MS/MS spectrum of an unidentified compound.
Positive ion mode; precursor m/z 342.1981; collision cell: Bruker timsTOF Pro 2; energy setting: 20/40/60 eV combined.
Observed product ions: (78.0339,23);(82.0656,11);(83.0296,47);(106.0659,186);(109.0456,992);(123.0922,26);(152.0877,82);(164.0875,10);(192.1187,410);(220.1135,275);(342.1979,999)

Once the [M+H]+ adduct is accounted for, M = 342.1981 - 1.0073 = 341.1908 Da.
Mass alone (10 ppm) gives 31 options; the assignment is C20H24FN3O, error +1.4 ppm, RDBE 10.
Fragment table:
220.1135 C13H15FNO+, loss of C7H10N2
192.1187 C12H15FN+, loss of C8H10N2O
152.0877 C9H11FN+, loss of C11H14N2O
109.0456 C7H6F+, loss of C13H19N3O; fluorobenzyl
Thus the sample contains 1-[(3-fluorophenyl)methyl]-N-[1-(pyridin-2-yl)ethyl]piperidine-3-carboxamide (C20H24FN3O), drawn as CC(NC(=O)C1CCCN(Cc2cccc(F)c2)C1)c1ccccn1.
Stereochemistry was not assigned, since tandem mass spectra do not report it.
